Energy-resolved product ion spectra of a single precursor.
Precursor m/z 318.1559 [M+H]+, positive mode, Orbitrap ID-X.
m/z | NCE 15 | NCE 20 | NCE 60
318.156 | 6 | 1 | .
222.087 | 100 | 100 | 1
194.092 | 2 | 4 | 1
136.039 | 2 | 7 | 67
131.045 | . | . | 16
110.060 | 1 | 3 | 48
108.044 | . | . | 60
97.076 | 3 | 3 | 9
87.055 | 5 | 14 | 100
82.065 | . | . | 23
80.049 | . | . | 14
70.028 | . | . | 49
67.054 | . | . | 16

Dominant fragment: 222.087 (C10H12N3O3+) at low energy, 87.055 (C3H7N2O+) at high energy.
{"fragments": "222.087 C10H12N3O3+, 136.039 C7H6NO2+, 110.060 C6H8NO+, 108.044 C6H6NO+, 87.055 C3H7N2O+, 82.065 C5H8N+, 80.049 C5H6N+, 70.028 C3H4NO+", "formula": "C15H19N5O3", "smiles": "c1(C)cc(C)nn1C(CNC(=O)N1CCNC1=O)c1ccco1"}
